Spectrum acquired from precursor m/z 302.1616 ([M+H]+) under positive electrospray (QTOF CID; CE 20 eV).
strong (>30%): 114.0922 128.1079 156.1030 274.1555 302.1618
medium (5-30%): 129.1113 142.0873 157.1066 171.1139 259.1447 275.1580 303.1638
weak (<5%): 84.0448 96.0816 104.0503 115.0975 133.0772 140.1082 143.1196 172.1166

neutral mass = 301.1539
candidate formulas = C15H19N5O2 (+1.5 ppm), C10H20ClN9 (+4.3 ppm), C14H24ClN3O2 (-4.6 ppm), C14H23NO6 (+5.9 ppm), C10H25FN3O4P (-7.8 ppm); 23 CHNOPSFCl formulas within 10 ppm
formula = C15H19N5O2
fragments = 156.1030 C8H14NO2+; 128.1079 C7H14NO+; 114.0922 C6H12NO+
groups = amide; benzene ring; morpholine
smiles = C(C(=O)N1CC(C)OC(C)C1)n1nnc(-c2ccccc2)n1
